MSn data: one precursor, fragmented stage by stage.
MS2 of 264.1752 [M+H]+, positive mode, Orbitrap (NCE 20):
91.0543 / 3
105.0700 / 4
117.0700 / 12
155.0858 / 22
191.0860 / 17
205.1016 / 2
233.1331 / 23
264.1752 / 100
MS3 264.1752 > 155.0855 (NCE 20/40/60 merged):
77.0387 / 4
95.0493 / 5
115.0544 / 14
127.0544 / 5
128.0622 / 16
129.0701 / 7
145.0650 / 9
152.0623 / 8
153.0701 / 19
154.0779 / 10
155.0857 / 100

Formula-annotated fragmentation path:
C19H22N+ -(C7H11N)-> C12H11+
Formula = C19H21N
Class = Benzenoids / Dibenzocycloheptenes
Name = protriptyline
Smiles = CNCCCC1c2ccccc2C=Cc2ccccc21
